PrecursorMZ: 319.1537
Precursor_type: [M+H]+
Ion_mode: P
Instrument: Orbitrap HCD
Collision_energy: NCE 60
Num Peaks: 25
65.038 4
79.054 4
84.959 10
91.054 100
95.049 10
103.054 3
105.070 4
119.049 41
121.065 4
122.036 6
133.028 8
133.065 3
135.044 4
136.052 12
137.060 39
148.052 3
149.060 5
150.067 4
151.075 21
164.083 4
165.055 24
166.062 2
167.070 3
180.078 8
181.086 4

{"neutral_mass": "318.1467", "formula": "C18H22O5", "precursor_ion": "C18H23O5+", "fragments": "137.060 C8H9O2+; 119.049 C8H7O+; 91.054 C7H7+", "diagnostic_ions": "91.054 = benzyl/tropylium", "class": "Phenylpropanoids and polyketides > Stilbenes", "np_class": "Shikimates and Phenylpropanoids > Stilbenoids", "name": "Erianin", "smiles": "COc1ccc(CCc2cc(OC)c(OC)c(OC)c2)cc1O"}
